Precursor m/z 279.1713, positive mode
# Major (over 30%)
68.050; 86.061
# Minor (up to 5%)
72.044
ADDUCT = [M+H]+
FORMULA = C15H22N2O3
SMILES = Cc1cccc(C)c1OCCNC(=O)C1CC(O)CN1
NAME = N-[2-(2,6-dimethylphenoxy)ethyl]-4-hydroxypyrrolidine-2-carboxamide
INSTRUMENT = Bruker timsTOF Pro 2
COLLISION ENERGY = 60 eV
CCS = 163.7
